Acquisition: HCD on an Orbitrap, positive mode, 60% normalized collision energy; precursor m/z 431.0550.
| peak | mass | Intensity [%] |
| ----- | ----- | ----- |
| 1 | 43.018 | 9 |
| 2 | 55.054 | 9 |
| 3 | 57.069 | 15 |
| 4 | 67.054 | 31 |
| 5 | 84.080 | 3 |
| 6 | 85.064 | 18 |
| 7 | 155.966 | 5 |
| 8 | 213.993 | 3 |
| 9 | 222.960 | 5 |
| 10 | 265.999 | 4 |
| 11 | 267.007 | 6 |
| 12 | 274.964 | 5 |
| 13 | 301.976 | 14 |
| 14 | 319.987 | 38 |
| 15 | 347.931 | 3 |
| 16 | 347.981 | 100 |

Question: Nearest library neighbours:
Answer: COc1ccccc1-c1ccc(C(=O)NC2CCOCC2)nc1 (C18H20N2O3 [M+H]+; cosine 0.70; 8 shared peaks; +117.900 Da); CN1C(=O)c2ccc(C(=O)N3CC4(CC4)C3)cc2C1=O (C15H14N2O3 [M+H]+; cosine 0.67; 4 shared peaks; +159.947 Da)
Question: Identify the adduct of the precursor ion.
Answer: [M+H]+
Question: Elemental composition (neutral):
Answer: C17H14ClF3N4O2S
Question: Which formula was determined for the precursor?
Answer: C17H15ClF3N4O2S+
Question: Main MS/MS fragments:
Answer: 301.976 C11H4ClF3N3S+; 85.064 C5H9O+; 67.054 C5H7+; 57.069 C4H9+; 43.018 C2H3O+
Question: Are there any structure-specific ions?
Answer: 57.069 = butyl cation
Question: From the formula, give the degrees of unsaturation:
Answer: 11
Question: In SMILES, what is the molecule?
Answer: c1ccsc1-c1cc(C(F)(F)F)n2nc(C(=O)NCC3CCCO3)c(Cl)c2n1
